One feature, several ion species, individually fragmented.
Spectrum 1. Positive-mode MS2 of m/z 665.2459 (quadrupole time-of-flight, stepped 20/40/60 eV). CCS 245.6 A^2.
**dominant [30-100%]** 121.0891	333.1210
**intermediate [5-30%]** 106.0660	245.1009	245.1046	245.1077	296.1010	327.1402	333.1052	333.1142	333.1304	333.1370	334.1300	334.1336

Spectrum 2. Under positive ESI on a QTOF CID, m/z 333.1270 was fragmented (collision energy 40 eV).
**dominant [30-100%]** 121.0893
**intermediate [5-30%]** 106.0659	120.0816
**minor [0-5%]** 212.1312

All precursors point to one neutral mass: 332.1193 from 665.2459 as [2M+H]+; 332.1197 from 333.1270 as [M+H]+.
- What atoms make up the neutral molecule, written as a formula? C17H20N2O3S
- What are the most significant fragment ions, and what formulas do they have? from the [2M+H]+ precursor, 121.0891 C8H11N+, 106.0660 C7H8N+
- What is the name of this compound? N-{5-[(2,4-dimethylphenyl)sulfamoyl]-2-methylphenyl}acetamide
- Molecular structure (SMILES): c1cc(C)c(NC(C)=O)cc1S(=O)(=O)Nc1ccc(C)cc1C
